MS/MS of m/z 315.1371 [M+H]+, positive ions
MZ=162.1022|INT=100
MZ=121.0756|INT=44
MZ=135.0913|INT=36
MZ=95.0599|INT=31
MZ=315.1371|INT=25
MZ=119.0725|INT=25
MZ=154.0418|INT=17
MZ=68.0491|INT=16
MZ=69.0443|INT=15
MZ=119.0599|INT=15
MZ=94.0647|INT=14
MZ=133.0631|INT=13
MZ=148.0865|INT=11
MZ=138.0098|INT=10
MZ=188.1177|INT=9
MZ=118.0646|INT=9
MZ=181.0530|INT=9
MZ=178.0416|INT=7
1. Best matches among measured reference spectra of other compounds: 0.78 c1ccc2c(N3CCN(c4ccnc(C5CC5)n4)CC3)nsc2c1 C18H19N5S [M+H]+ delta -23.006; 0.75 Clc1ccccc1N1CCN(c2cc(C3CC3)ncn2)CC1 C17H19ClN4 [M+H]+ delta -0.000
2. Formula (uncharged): C17H19ClN4
3. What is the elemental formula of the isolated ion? C17H20ClN4+
4. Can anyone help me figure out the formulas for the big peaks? 162.1022 C9H12N3+, 121.0756 C7H9N2+, 119.0725 C8H9N+
5. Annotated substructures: aniline nitrogen, benzene ring, piperazine, pyrimidine, aryl chloride
6. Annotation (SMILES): Clc1ccc(N2CCN(c3ccnc(C4CC4)n3)CC2)cc1
7. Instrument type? Orbitrap ID-X
8. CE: NCE 60
